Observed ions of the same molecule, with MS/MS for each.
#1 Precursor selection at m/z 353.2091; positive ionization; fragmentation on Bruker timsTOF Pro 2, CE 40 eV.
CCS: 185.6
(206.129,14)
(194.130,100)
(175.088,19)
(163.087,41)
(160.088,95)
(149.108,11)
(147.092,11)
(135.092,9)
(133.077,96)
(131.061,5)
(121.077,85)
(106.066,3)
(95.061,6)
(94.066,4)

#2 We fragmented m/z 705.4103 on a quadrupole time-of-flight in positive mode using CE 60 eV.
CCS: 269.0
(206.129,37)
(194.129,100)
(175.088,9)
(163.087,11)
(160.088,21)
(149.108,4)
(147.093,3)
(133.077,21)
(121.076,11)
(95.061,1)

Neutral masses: 352.2018 from 353.2091 as [M+H]+; 352.2015 from 705.4103 as [2M+H]+.
What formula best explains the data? C19H24N6O. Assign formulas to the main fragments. from the [M+H]+ precursor, 194.130 C10H16N3O+; 163.087 C9H11N2O+; 160.088 C9H10N3+; 133.077 C8H9N2+; 121.077 C7H9N2+. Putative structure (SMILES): Cc1cc(C)c(C#N)c(NCC2CCC(=O)N(C)C2c2cnn(C)c2)n1.
